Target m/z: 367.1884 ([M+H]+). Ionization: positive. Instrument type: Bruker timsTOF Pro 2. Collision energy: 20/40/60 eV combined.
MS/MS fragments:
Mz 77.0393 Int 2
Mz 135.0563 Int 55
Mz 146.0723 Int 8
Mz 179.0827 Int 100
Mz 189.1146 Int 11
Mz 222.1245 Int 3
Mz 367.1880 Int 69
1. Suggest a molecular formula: C19H22N6O2
2. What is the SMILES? CC1Cc2c(C(=O)N3CCN(c4cc(C#N)ccn4)CC3)n[nH]c2C(C)O1
